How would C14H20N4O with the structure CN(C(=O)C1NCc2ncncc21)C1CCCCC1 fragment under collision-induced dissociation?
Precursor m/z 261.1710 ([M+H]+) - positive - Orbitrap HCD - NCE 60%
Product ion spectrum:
{"productMz": [55.0541, 60.0442, 83.0853, 93.0445, 120.0555],
 "intensity": [65, 22, 47, 890, 1000]}
